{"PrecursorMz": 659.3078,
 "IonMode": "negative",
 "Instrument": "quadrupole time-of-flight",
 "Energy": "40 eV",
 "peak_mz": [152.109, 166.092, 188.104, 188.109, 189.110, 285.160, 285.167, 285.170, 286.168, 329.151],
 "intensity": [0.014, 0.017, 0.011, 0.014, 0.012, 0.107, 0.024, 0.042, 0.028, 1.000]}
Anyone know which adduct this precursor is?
[2M-H]-
Elemental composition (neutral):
C18H22N2O4
Q: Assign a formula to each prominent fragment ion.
329.151 C18H21N2O4-; 285.160 C17H21N2O2-
Candidate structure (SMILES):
C(=O)(C1CC1)N1CCCC(C(=O)NCc2ccc(C(=O)O)cc2)C1
